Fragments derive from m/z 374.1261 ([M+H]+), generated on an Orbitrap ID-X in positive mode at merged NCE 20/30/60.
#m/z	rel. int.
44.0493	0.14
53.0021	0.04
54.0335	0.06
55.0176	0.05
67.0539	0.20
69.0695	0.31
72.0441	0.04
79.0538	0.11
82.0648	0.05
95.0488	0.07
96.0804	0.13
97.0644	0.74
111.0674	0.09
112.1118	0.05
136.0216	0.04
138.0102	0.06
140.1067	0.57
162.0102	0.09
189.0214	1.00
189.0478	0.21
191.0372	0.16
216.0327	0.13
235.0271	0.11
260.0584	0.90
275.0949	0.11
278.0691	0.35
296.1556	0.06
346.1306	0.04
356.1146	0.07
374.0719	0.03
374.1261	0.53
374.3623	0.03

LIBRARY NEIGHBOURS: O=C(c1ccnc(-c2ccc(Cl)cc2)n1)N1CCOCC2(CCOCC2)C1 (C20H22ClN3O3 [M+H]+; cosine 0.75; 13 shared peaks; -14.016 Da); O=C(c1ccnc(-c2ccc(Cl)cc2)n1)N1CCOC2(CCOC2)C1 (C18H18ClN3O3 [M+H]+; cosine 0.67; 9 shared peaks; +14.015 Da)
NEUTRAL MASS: 373.1193
FORMULA: C19H20ClN3O3
FRAGMENTS: 260.0584 C13H11ClN3O+, 189.0214 C10H6ClN2+, 97.0644 C6H9O+
SMILES: O=C(c1ccnc(-c2ccc(Cl)cc2)n1)N1CCOC2(CCOCC2)C1
